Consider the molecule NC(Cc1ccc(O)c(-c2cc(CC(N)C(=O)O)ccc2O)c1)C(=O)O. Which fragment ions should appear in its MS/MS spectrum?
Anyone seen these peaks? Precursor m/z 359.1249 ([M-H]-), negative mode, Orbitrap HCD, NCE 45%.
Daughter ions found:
strong (>30%): 224.0836 [C15H12O2-] 225.0915 [C15H13O2-] 237.0915 [C16H13O2-]
medium (5-30%): 112.9977 211.0757 [C14H11O2-] 219.0809 240.1024 [C15H14NO2-] 253.0863 [C16H13O3-] 256.0734 [C15H12O4-] 298.1078 [C17H16NO4-]
weak (<5%): 193.0656 [C14H9O-] 198.0679 [C13H10O2-] 212.0836 [C14H12O2-] 223.0758 [C15H11O2-] 263.0709 272.0925 [C15H14NO4-] 281.0810 [C17H13O4-] 359.1241 [C18H19N2O6-]
